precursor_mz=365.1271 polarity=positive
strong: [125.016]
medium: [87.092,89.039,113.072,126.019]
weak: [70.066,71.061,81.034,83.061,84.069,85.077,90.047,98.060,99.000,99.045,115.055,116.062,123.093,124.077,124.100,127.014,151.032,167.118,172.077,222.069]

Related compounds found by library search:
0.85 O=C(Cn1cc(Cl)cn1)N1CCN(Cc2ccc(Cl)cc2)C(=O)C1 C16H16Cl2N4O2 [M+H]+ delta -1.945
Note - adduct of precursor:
[M+H]+
Uncharged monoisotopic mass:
364.1190
Q: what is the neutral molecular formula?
C18H21ClN2O4
Report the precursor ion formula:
C18H22ClN2O4+
What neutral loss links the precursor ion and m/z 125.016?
C11H16N2O4
What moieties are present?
carboxylic acid; amide; benzene ring; piperazine; aryl chloride
Canonical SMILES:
OC(=O)C1(C(=O)N2CCN(C(=O)Cc3cccc(Cl)c3)CC2)CCC1
Give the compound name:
1-{4-[2-(3-chlorophenyl)acetyl]piperazine-1-carbonyl}cyclobutane-1-carboxylic acid
Which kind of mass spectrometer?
Bruker timsTOF Pro 2
Which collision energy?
60 eV
Collision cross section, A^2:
184.5
